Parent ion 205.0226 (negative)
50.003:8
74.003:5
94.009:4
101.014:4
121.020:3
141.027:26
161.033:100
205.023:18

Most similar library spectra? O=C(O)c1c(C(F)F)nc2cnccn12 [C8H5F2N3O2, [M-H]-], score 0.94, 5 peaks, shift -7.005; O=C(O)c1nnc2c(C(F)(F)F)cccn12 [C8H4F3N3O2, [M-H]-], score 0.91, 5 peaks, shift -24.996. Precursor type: [M-H]-. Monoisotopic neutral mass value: 206.0303. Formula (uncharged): C7H5F3N2O2. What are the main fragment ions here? 161.033 C6H4F3N2-; 141.027 C6H3F2N2-; 121.020 C6H2FN2-; 101.014 C6HN2-; 74.003 C5N-. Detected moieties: carboxylic acid, pyridine, trifluoromethyl. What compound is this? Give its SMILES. FC(F)(F)c1ccc(N)c(C(=O)O)n1. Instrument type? Orbitrap ID-X. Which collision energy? NCE 20/30/60 merged.
